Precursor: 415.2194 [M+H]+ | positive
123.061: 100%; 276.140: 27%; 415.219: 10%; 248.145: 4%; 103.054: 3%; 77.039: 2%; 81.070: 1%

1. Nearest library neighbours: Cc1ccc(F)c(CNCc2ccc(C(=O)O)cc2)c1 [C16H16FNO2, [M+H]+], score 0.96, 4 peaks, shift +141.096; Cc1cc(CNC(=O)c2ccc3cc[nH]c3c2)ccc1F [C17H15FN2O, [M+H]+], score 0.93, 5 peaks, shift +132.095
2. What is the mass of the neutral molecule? 414.2119
3. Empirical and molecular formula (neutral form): C24H28F2N2O2
4. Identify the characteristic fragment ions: 77.039 = phenyl
5. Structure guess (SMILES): Cc1cc(CNC(=O)C2CCC(C(=O)NCc3ccc(F)c(C)c3)CC2)ccc1F
6. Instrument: Bruker timsTOF Pro 2
7. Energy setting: 20/40/60 eV combined
8. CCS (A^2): 213.9
